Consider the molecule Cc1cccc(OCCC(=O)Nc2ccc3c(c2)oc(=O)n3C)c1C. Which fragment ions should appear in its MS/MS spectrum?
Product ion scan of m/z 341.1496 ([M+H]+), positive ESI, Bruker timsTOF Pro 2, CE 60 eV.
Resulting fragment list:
```text
(163.0508;100) C8H7N2O2+
(105.0709;87) C8H9+
(92.0508;33) C6H6N+
(119.0625;21) C7H7N2+
(79.0556;16) C6H7+
(77.0398;15) C6H5+
(103.0553;14) C8H7+
(149.0493;10) C8H7NO2+
(135.0812;10) C9H11O+
(150.0455;9)
(177.0666;8) C9H9N2O2+
```
CCS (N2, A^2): 191.3
